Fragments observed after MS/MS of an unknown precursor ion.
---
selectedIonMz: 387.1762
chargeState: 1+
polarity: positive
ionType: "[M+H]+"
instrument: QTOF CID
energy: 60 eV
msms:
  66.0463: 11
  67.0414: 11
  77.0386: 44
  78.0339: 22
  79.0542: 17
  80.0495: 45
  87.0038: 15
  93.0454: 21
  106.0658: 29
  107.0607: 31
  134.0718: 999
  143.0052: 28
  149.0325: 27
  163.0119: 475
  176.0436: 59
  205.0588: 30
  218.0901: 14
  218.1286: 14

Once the [M+H]+ adduct is accounted for, M = 387.1762 - 1.0073 = 386.1689 Da.
Elemental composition C16H21F3N6O2 (+2.9 ppm, RDBE 8), picked from 100 formulas within 10 ppm.
With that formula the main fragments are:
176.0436 C6H5F3N3+, loss of C10H17N3O2
163.0119 C5H2F3N2O+, loss of C11H20N4O
134.0718 C7H8N3+, loss of C9H14F3N3O2
107.0607 C6H7N2+, loss of C10H15F3N4O2
80.0495 C5H6N+, loss of C11H16F3N5O2
Bond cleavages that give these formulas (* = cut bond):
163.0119 *C(=O)c1cnn(*)c1C(F)(F)F
134.0718 *Cc1nc2n(n1)CC(*)CC2
107.0607 *c1cnn(C(C)C)c1*
What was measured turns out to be COCc1nc2n(n1)CC(NC(=O)c1cnn(C(C)C)c1C(F)(F)F)CC2, i.e. C16H21F3N6O2.
